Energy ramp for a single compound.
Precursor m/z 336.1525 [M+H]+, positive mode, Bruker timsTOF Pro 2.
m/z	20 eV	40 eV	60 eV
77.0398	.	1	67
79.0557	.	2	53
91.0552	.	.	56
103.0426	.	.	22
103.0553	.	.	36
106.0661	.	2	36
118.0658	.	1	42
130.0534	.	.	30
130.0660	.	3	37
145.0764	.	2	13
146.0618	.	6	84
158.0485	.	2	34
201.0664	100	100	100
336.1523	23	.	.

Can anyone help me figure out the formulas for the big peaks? 201.0664 C11H9N2O2+; 145.0764 C9H9N2+; 130.0660 C6H9FNO+; 103.0426 C4H6FNO+
Elemental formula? C17H19F2N3O2
Structure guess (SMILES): Cc1ccc(-n2[nH]c(C(=O)NC3(C(F)F)CCCC3)cc2=O)cc1
